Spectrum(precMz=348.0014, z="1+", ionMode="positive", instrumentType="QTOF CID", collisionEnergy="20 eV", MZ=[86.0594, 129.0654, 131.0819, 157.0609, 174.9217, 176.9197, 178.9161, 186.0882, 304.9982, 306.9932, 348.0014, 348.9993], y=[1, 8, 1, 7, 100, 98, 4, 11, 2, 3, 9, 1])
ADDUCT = [M+H]+
FORMULA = C11H14BrN3O3S
FRAGMENTS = 186.0882 C7H12N3O3+; 174.9217 C5H4BrS+; 157.0609 C6H9N2O3+; 129.0654 C5H9N2O2+
GROUPS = amide; urea; morpholine; thiophene; aryl bromide
SMILES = NC(=O)C1CN(C(=O)NCc2cc(Br)cs2)CCO1
